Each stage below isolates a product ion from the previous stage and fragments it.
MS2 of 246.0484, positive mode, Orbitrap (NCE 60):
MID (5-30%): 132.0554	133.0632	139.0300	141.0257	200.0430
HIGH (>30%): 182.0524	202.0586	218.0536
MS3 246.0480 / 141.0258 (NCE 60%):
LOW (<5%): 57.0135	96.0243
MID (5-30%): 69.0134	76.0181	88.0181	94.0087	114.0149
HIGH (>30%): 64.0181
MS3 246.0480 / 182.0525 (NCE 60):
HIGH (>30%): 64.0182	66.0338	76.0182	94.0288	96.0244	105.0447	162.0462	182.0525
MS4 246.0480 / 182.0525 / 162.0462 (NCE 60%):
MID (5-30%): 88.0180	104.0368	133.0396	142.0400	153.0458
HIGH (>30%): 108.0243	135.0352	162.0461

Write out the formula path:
C9H7F3N3O2+, minus CHFO2 gives C8H6F2N3+, minus FH gives C8H5FN3+
adduct: [M+H]+
formula: C9H6F3N3O2
smiles: Cn1c(C(F)(F)F)nc2cncc(C(=O)O)c21
